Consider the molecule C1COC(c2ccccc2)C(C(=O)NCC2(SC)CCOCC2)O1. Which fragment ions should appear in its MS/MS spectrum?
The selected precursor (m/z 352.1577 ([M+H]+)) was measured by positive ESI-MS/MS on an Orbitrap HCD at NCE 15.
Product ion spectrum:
strong (>30%): 97.065 145.068 304.155
medium (5-30%): 73.028 121.065 165.091 188.074 208.097 274.144 352.158
weak (<5%): 114.091
